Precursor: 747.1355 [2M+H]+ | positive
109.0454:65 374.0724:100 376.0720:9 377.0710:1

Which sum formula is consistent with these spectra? C16H12FN5O3S. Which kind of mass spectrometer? Bruker timsTOF Pro 2. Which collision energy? 20/40/60 eV combined. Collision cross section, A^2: 273.1.
